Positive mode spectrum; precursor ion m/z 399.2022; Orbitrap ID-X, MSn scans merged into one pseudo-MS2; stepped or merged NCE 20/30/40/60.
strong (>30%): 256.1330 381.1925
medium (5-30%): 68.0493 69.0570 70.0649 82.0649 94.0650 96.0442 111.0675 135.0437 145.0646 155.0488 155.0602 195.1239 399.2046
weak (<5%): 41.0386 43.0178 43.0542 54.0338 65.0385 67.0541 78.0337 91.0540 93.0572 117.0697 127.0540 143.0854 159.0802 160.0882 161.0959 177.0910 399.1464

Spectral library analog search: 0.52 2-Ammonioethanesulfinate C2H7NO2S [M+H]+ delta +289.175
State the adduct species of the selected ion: [M+H]+
Which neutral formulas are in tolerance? C16H27ClN8O2 (+0.9 ppm), C21H26N4O4 (-1.2 ppm), C18H27FN4O5 (-4.1 ppm), C22H22N8 (-4.6 ppm); 44 CHNOPSFCl formulas within 5 ppm
Deduce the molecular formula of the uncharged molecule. C21H26N4O4
Interpreted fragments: 381.1925 C21H25N4O3+; 256.1330 C16H18NO2+; 195.1239 C9H15N4O+; 96.0442 C5H6NO+; 94.0650 C6H8N+; 70.0649 C4H8N+; 69.0570 C4H7N+; 68.0493 C4H6N+
Which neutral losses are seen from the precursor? H2O (water) to 381.1925
Diagnostic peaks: 91.0540 = benzyl/tropylium; 70.0649 = pyrrolinium (proline/pyrrolidine immonium)
Groups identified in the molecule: amide, benzene ring, pyrrolidine, pyrazole
Top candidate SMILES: CC(=O)Nc1cnn(C2CCN(C(=O)COc3cccc4c3OC(C)(C)C4)C2)c1
